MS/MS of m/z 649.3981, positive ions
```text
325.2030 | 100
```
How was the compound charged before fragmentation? [2M+H]+
What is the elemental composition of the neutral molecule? C19H24N4O
Interpreted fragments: 325.2030 C19H25N4O+
Sum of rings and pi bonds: 10
Instrument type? Bruker timsTOF Pro 2
CE: 20 eV
CCS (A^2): 277.2
